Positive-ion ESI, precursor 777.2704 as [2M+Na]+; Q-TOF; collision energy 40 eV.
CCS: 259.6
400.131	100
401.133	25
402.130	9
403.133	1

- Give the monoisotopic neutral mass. 377.1409
- Which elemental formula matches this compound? C18H23N3O4S
- how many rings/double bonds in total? 9
